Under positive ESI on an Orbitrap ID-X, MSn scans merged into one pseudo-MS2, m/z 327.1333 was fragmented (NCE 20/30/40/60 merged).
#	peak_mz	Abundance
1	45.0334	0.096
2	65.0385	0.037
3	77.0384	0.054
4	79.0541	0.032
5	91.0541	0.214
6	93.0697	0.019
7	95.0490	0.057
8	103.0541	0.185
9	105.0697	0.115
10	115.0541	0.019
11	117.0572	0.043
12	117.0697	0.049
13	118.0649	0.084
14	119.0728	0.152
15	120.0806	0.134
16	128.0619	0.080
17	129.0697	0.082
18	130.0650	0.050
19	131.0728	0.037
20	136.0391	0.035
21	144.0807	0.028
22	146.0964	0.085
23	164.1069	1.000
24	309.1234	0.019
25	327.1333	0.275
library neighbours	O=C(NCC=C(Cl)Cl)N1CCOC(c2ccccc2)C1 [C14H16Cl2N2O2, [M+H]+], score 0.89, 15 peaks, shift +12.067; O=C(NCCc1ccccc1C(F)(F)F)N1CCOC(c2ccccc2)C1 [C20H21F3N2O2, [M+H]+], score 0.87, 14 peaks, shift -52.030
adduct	[M+H]+
neutral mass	326.1267
formula	C18H18N2O4
smiles	O=C(Nc1ccc2c(c1)OCO2)N1CCOC(c2ccccc2)C1
